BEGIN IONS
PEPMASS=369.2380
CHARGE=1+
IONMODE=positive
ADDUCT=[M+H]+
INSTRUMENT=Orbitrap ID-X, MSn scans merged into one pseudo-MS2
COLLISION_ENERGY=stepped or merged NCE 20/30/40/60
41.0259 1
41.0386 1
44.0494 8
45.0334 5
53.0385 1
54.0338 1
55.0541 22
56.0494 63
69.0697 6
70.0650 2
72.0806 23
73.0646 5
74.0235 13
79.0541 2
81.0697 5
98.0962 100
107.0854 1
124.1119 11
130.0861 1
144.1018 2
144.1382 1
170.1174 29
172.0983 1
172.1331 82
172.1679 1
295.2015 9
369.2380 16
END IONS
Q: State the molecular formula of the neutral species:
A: C19H32N2O5
Q: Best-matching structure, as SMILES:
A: CCCC(NC(C)C(=O)N1C(C(=O)O)CC2CCCCC21)C(=O)OCC
Q: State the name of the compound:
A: Perindopril
